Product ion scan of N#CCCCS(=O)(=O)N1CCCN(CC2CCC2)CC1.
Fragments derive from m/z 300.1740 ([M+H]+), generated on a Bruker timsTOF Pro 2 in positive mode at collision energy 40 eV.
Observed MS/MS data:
BEGIN PEAKS
* 68.050  17 (C4H6N+)
* 70.066  15 (C4H8N+)
* 82.066  9 (C5H8N+)
* 84.081  6 (C5H10N+)
* 85.076  16
* 96.081  6 (C6H10N+)
* 98.085  6 (C5H10N2+)
* 98.097  4 (C6H12N+)
* 99.092  100 (C5H11N2+)
* 101.108  51 (C5H13N2+)
* 110.097  14 (C7H12N+)
* 111.092  6 (C6H11N2+)
* 112.112  8 (C7H14N+)
* 113.108  25 (C6H13N2+)
* 124.113  5 (C8H14N+)
* 125.108  6 (C7H13N2+)
* 175.054  10
* 204.081  7 (C7H14N3O2S+)
* 232.112  38 (C9H18N3O2S+)
* 300.174  7 (C14H26N3O2S+)
END PEAKS
Ion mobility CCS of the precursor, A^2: 168.2
